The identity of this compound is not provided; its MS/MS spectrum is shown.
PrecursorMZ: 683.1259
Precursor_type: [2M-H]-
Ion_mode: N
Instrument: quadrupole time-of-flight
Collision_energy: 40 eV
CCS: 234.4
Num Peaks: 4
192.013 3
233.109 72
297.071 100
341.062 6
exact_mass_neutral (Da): 342.0674. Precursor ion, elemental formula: C34H27N4O8S2-. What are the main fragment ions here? 192.013 C9H6NO2S-. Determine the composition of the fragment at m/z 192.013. C9H6NO2S-. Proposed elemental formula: C17H14N2O4S. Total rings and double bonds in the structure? 12. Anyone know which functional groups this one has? carboxylic acid, aniline nitrogen, sulfonamide, benzene ring, pyridine. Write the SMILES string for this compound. c1ccc(S(=O)(=O)Nc2cccc(CC(=O)O)c2)c2ncccc12. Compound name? 2-[3-(quinoline-8-sulfonamido)phenyl]acetic acid.
